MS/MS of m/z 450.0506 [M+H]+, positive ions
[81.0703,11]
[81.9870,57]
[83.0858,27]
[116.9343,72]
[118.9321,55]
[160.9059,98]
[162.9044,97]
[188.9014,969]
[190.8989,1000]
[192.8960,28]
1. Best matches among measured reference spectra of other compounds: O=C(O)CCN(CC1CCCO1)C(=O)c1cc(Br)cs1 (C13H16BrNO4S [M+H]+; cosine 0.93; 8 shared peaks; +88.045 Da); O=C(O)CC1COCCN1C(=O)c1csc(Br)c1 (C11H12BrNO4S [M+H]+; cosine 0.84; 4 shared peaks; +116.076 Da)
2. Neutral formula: C16H24BrN3O3S2
3. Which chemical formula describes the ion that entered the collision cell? C16H25BrN3O3S2+
4. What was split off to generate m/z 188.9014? C11H23N3O2S
5. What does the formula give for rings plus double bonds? 6
6. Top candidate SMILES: C1CCC(N(C)S(=O)(=O)N2CCN(C(=O)c3ccc(Br)s3)CC2)CC1
7. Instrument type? Bruker timsTOF Pro 2
8. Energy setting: 60 eV
9. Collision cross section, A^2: 195.0
